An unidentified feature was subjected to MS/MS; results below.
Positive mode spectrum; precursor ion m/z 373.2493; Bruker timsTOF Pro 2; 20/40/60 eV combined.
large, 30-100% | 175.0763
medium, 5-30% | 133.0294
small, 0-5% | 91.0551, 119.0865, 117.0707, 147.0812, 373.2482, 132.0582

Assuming [M+H]+, what neutral mass results? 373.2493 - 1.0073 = 372.2420 Da.
Note: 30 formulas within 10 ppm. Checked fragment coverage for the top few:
C15H32N8OS +0.1 ppm, 100%
C19H33FN2O4 -1.1 ppm, 100%
C22H32N2O3 +2.0 ppm, 100%
Coverage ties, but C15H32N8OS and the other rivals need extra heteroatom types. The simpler C22H32N2O3 is right (+2.0 ppm; RDBE 8).
Product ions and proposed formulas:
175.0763 C11H11O2+, loss of C11H22N2O
133.0294 C8H5O2+, loss of C14H28N2O
91.0551 C7H7+, loss of C15H26N2O3; benzyl/tropylium
Annotation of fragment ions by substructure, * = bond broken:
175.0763 *C(=O)c1ccc2c(c1)CC(C)(C)O2
Result: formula C22H32N2O3, SMILES CC1CN(C(=O)C(C)(C)C)CC(C)N1C(=O)c1ccc2c(c1)CC(C)(C)O2
